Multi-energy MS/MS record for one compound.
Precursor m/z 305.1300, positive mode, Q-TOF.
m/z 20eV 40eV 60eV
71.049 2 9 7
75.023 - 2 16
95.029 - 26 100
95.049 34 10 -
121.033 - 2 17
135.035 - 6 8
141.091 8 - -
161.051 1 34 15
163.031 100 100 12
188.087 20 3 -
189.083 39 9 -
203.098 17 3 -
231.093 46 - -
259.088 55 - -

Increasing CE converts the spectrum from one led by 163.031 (C8H4FN2O+) to one led by 95.029 (C6H4F+).
1. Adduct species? [M+H]+
2. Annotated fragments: 259.088 C14H12FN2O2+; 231.093 C13H12FN2O+; 203.098 C12H12FN2+; 189.083 C11H10FN2+; 163.031 C8H4FN2O+; 161.051 C9H6FN2+; 95.049 C6H7O+; 95.029 C6H4F+
3. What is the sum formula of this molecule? C16H17FN2O3
4. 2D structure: CCOC(=O)C1(Cc2nc(-c3cccc(F)c3)no2)CCC1
5. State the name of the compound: ethyl 1-{[3-(3-fluorophenyl)-1,2,4-oxadiazol-5-yl]methyl}cyclobutane-1-carboxylate
